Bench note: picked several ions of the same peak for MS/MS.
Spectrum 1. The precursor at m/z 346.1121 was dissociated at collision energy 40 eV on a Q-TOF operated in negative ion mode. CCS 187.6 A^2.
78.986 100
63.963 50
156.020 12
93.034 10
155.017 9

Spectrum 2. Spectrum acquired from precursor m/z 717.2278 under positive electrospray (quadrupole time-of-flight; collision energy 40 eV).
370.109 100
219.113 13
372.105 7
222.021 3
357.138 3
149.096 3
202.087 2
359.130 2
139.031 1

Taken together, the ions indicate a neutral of 347.1194 from 346.1121 as [M-H]-; 347.1193 from 717.2278 as [2M+Na]+.
What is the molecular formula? C18H21NO4S. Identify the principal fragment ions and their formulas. from the [M-H]- precursor, 155.017 C7H7O2S-; 93.034 C6H5O-; 78.986 CH3O2S-; 63.963 O2S-. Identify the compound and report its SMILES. CCOc1ccc(C(C)NC(=O)c2ccccc2S(C)(=O)=O)cc1.
